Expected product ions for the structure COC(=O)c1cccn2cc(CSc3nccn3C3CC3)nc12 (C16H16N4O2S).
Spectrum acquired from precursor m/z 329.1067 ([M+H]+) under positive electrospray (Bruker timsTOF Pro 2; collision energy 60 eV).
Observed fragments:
{{92.050, 31} <C6H6N+>, {103.029, 26}, {103.041, 10}, {104.050, 40}, {105.045, 9} <C6H5N2+>, {117.045, 6} <C7H5N2+>, {129.045, 20} <C8H5N2+>, {130.053, 70} <C8H6N2+>, {131.025, 50} <C7H3N2O+>, {131.060, 56} <C8H7N2+>, {134.006, 7} <C7H4NS+>, {158.048, 10} <C9H6N2O+>, {161.018, 47} <C8H5N2S+>, {163.051, 100} <C8H7N2O2+>, {189.013, 74} <C9H5N2OS+>, {189.067, 53} <C10H9N2O2+>}
